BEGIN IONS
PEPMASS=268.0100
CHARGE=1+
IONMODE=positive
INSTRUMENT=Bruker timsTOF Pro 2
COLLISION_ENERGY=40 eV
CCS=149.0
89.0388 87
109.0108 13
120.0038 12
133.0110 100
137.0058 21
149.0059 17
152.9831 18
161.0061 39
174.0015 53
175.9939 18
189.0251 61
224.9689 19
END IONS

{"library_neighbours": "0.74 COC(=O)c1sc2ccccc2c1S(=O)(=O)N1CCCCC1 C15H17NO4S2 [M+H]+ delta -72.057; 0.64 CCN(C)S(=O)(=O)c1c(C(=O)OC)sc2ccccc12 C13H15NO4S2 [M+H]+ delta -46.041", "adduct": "[M+H-CH3OH]+", "neutral_mass": "299.0286", "formula": "C12H13NO4S2", "rdbe": "7", "groups": "ester; methoxy; sulfonamide; benzene ring; thiophene", "smiles": "c1ccc2sc(C(=O)OC)c(S(=O)(=O)N(C)C)c2c1"}
